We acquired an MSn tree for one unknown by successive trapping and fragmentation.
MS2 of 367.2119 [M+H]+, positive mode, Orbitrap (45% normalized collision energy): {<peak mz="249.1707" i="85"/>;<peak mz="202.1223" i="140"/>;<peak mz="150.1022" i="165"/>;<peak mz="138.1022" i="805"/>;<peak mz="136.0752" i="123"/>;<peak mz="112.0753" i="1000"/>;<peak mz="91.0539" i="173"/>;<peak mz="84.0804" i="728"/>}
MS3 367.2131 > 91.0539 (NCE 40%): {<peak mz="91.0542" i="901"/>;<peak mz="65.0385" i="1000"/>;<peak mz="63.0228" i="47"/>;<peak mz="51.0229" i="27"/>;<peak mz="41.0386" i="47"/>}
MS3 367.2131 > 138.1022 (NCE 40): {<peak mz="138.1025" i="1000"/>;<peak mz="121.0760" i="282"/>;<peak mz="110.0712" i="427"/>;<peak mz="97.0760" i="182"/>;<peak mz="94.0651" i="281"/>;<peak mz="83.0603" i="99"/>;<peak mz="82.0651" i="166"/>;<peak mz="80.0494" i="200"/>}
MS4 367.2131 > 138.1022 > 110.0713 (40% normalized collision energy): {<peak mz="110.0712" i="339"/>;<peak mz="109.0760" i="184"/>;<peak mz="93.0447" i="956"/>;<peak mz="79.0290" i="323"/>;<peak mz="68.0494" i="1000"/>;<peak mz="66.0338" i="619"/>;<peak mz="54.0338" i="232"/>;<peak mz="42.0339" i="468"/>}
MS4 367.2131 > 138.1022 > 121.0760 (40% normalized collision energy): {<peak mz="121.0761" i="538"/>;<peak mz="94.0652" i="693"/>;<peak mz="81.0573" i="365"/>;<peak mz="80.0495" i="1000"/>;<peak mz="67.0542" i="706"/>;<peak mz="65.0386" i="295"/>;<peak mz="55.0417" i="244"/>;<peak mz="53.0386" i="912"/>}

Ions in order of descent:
C21H27N4O2+ -(C14H20N4O2)-> C7H7+
C21H27N4O2+ -(C14H15NO2)-> C7H12N3+ -(C2H4)-> C5H8N3+
C21H27N4O2+ -(C14H15NO2)-> C7H12N3+ -(H3N)-> C7H9N2+
1. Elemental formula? C21H26N4O2
2. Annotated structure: Cn1nc2c(c1NC(=O)C1CCCN(C(=O)Cc3ccccc3)C1)CCC2
